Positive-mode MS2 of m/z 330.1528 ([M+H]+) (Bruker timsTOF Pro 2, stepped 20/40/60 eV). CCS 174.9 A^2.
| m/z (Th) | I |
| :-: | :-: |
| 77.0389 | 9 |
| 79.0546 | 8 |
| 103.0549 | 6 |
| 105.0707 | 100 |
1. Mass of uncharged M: 329.1449
2. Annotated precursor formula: C19H24NO2S+
3. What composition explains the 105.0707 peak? C8H9+
4. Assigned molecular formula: C19H23NO2S
5. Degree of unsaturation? 9
6. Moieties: amide; benzene ring
7. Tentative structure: Cc1ccc(CS(=O)CC(=O)NCCc2ccccc2C)cc1
8. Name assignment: N-[2-(2-methylphenyl)ethyl]-2-[(4-methylphenyl)methanesulfinyl]acetamide
